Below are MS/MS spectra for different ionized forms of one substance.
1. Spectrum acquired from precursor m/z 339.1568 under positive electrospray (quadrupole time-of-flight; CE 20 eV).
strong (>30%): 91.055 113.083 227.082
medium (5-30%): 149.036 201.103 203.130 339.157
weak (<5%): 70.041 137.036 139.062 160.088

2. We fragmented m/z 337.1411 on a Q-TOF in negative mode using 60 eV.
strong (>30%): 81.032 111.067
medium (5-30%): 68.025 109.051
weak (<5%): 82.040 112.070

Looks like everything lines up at 338.1495 from 339.1568 as [M+H]+, 338.1484 from 337.1411 as [M-H]- neutral.
{"formula": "C17H18N6O2", "fragments": "from the [M+H]+ precursor, 227.082 C13H11N2O2+, 201.103 C12H13N2O+, 149.036 C7H5N2O2+, 113.083 C4H9N4+, 91.055 C7H7+", "smiles": "CN(Cc1nnc[nH]1)C(=O)Nc1ccnc(OCc2ccccc2)c1"}
